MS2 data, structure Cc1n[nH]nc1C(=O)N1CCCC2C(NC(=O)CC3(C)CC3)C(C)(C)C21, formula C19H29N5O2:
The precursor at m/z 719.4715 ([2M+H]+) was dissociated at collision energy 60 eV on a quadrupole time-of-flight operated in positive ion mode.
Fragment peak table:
247.1557 100 C13H19N4O+
249.1958 36 C15H25N2O+
136.1126 28 C9H14N+
191.1545 22 C12H19N2+
138.1282 19 C9H16N+
84.0444 19 C4H6NO+
179.1183 17 C10H15N2O+
290.1620 13 C14H20N5O2+
121.1014 12 C9H13+
360.2380 11 C19H30N5O2+
219.1484 9 C13H19N2O+
110.0357 6 C4H4N3O+
148.1120 5 C10H14N+
93.0698 5 C7H9+
174.1283 4 C12H16N+
204.1273 3
Ion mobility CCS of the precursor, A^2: 277.0
